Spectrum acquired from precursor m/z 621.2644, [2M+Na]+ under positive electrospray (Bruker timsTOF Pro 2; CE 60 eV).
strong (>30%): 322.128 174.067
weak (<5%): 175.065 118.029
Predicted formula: C15H17N5O2. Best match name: N,1-dimethyl-N-[(5-methyl-1,2-oxazol-3-yl)methyl]-5-(1H-pyrrol-1-yl)-1H-pyrazole-4-carboxamide. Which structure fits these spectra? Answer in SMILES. Cc1cc(CN(C)C(=O)c2cnn(C)c2-n2cccc2)no1.
